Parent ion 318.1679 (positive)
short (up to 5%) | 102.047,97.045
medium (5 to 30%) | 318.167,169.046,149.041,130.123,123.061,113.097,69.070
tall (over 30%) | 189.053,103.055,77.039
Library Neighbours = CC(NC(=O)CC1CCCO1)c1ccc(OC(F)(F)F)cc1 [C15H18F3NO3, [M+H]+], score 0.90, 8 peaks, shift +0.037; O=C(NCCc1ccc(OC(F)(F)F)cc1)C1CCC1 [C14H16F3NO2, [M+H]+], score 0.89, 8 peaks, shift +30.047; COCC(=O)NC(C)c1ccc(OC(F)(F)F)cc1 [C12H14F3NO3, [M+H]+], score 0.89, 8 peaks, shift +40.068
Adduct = [M+H]+
Candidate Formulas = C16H22F3NO2 (+1.1 ppm), C9H19F4N7O (+6.0 ppm), C8H24ClN7O4 (+8.8 ppm); 29 CHNOPSFCl formulas within 10 ppm
Formula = C16H22F3NO2
Fragments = 189.053 C9H8F3O+, 130.123 C7H16NO+, 113.097 C7H13O+, 77.039 C6H5+, 69.070 C5H9+
Diagnostic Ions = 77.039 = phenyl
Smiles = CC1CC(NC(C)c2ccccc2OC(F)(F)F)CC(C)O1
Instrument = Bruker timsTOF Pro 2
Collision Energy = 20/40/60 eV combined
Ccs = 168.6
